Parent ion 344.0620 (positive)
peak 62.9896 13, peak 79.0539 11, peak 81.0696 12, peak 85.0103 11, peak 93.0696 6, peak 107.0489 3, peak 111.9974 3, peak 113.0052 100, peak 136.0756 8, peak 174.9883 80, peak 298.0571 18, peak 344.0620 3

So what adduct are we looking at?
[M+H]+
Calc. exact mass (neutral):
343.0548
Predicted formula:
C14H17NO5S2
Parent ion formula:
C14H18NO5S2+
Annotate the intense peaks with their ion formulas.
298.0571 C13H16NO3S2+; 174.9883 C6H7O2S2+; 136.0756 C8H10NO+; 93.0696 C7H9+; 85.0103 C4H5S+; 81.0696 C6H9+; 79.0539 C6H7+; 62.9896 CH3OS+
Identify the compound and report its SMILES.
CS(=O)(=O)c1ccc(CNC(=O)C2(C(=O)O)CC=CCC2)s1
Instrument:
Orbitrap ID-X
Collision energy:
NCE 20/30/60 merged
